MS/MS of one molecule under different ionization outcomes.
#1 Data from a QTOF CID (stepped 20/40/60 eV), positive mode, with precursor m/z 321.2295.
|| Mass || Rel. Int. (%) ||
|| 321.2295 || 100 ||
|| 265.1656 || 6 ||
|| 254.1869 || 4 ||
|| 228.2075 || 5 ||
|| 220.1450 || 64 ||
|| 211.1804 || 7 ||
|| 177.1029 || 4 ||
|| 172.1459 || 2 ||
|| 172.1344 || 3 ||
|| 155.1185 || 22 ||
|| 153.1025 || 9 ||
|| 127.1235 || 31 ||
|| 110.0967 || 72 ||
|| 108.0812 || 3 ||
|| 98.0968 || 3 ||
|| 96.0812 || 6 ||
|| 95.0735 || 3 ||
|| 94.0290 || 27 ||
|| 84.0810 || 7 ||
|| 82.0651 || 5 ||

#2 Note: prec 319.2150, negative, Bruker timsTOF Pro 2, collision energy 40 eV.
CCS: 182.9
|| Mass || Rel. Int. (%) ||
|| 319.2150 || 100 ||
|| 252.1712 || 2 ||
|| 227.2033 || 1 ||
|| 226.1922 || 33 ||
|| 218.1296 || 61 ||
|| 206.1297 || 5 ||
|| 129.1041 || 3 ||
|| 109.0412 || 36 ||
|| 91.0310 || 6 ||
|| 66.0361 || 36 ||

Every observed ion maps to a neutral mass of 320.2222 from 321.2295 as [M+H]+; 320.2223 from 319.2150 as [M-H]-.
Which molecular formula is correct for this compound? C17H28N4O2. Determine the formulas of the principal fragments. from the [M-H]- precursor, 226.1922 C12H24N3O-, 218.1296 C12H16N3O-, 109.0412 C5H5N2O-, 91.0310 C5H3N2-, 66.0361 C4H4N-. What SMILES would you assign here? c1(C(=O)NCC2CCN(CC(=O)NC(C)(C)C)CC2)ccc[nH]1.
